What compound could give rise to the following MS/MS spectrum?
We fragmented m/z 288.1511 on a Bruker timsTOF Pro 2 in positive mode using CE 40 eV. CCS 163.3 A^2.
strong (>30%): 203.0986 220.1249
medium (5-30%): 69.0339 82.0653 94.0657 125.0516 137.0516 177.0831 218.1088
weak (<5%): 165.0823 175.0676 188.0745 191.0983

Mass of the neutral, [M+H]+ basis: 288.1511 - 1.0073 = 287.1438 Da
Taking C16H18FN3O from the 17 candidates at 10 ppm (+1.5 ppm error, RDBE 9).
Fragments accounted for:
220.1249 C12H15FN3+, loss of C4H4O
218.1088 C12H13FN3+, loss of C4H6O
203.0986 C12H12FN2+, loss of C4H7NO
137.0516 C7H6FN2+, loss of C9H13NO
69.0339 C4H5O+, loss of C12H14FN3
The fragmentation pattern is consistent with N1(C(=O)C2CC2)CCC(c2nc3c(F)cccc3[nH]2)CC1, formula C16H18FN3O.
